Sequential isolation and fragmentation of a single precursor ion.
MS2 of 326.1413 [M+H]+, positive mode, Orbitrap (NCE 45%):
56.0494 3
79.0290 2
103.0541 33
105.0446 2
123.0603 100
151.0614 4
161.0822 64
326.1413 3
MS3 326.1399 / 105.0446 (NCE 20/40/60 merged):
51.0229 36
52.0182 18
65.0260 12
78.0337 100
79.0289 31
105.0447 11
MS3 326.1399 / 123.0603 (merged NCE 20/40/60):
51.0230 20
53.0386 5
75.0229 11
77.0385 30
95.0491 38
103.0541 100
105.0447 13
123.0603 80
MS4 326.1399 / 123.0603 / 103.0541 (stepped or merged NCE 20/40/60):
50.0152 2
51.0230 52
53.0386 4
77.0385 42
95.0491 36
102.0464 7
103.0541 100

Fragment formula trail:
C17H17FN5O+, minus C9H9N5O gives C8H8F+, minus FH gives C8H7+
1. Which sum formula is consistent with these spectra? C17H16FN5O
2. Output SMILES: O=C(NCCc1ccc(F)cc1)c1ccc2nnc(C3CC3)n2n1
